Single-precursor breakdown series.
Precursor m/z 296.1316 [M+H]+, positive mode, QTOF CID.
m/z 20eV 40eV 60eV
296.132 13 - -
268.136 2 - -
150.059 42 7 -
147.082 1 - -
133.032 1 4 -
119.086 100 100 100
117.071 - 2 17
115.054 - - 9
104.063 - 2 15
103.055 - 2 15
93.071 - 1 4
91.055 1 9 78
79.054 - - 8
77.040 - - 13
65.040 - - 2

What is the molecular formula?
C15H21NO3S
Assigned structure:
Cc1ccc(C)c(CC(=O)NC2CCCS(=O)(=O)C2)c1
